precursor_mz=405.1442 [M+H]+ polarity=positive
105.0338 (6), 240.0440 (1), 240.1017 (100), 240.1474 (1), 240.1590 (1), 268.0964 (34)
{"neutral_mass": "404.1372", "formula": "C23H20N2O5", "fragments": "268.0964 C16H14NO3+; 240.1017 C15H14NO2+; 105.0338 C7H5O+", "diagnostic_ions": "105.0338 = benzoyl", "class": "Amino acids, peptides, and analogues", "smiles": "N(C(=O)C(Cc1ccc(O)cc1)NC(=O)c1ccccc1)c1ccc(C(=O)O)cc1", "name": "bentiromide", "instrument": "Orbitrap ID-X", "collision_energy": "NCE 15"}
